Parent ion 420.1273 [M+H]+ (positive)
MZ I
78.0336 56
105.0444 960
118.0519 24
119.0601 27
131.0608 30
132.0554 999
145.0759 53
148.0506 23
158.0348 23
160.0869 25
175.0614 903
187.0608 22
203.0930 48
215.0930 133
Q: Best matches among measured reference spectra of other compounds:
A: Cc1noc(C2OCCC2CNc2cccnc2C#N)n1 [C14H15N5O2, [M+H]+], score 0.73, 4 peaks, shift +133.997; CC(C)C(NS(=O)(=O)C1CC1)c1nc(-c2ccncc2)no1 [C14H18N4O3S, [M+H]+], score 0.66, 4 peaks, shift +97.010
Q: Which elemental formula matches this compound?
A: C19H16F3N5O3
Q: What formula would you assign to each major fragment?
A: 215.0930 C11H11N4O+, 203.0930 C10H11N4O+, 175.0614 C8H7N4O+, 78.0336 C5H4N+
Q: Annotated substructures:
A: amide, benzene ring, pyridine, trifluoromethyl
Q: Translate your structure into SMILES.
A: O=C(Cn1nc(-c2cccnc2)n(C2CC2)c1=O)Nc1ccc(OC(F)(F)F)cc1
Q: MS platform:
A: Orbitrap ID-X
Q: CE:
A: 60% (normalized)
